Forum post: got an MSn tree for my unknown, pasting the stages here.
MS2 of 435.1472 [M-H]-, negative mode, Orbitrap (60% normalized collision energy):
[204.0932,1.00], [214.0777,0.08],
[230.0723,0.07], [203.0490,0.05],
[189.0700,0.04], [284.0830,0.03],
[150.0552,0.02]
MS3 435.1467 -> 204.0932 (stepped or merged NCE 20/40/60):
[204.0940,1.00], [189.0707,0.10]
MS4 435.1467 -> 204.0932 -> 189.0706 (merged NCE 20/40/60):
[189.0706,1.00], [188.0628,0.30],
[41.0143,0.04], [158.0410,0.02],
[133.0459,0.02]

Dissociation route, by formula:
C23H20FN4O4- -(C12H9NO4)-> C11H11FN3- -(CH3)-> C10H8FN3-
1. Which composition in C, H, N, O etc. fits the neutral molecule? C23H21FN4O4
2. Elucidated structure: CCc1c(-c2ccc(F)cc2)nn2c1NC(=O)C2CC(=O)Nc1ccccc1C(=O)OC
